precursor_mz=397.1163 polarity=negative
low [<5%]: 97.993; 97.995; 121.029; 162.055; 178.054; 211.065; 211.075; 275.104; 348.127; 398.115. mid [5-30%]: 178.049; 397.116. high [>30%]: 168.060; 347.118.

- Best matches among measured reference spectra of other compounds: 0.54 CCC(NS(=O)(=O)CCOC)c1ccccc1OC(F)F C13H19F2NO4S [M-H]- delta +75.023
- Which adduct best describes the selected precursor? [M-H]-
- Provide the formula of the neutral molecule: C17H20F2N4O3S
- Top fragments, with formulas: 347.118 C16H19N4O3S-; 168.060 C7H10N3S-; 162.055 C9H8NO2-
- What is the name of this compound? N-{[2-(difluoromethoxy)-4-methoxyphenyl]methyl}-4-(1,3-thiazol-2-yl)piperazine-1-carboxamide
- Canonical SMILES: COc1ccc(CNC(=O)N2CCN(c3nccs3)CC2)c(OC(F)F)c1
- Which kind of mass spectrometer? Bruker timsTOF Pro 2
- Which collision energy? 20 eV
- Collision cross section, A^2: 193.3
